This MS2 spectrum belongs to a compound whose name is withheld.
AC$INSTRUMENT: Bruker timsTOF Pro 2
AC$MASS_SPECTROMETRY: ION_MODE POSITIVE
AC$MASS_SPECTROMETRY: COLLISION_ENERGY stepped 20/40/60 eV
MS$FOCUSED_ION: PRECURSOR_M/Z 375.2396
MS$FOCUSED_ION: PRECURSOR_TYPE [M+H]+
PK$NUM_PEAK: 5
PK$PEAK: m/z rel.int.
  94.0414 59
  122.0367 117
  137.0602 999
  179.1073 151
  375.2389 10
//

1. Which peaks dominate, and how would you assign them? 179.1073 C11H15O2+; 137.0602 C8H9O2+; 122.0367 C5H4N3O+; 94.0414 C4H4N3+
2. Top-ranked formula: C20H30N4O3
3. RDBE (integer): 8
4. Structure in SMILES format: CCc1nc(CN2CCN(Cc3ccc(OC(C)C)c(OC)c3)CC2)no1
